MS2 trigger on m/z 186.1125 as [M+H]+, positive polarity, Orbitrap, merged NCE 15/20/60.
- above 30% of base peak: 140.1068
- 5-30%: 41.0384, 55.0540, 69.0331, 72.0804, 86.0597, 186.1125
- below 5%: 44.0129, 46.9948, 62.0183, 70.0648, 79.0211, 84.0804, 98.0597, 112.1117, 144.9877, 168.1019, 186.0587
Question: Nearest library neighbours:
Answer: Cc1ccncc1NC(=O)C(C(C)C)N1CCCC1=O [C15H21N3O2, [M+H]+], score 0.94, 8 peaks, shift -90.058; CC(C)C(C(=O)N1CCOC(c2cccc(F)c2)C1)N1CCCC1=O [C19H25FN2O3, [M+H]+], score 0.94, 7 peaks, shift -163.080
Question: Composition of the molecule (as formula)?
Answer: C9H15NO3
Question: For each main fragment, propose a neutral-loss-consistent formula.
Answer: 140.1068 C8H14NO+; 86.0597 C4H8NO+; 69.0331 C4H5O+
Question: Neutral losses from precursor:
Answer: CH2O2 (formic acid (or H2O + CO)) to 140.1068
Question: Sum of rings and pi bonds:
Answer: 3
Question: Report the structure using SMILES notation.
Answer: C1CCC(=O)N1C(C(=O)O)C(C)C
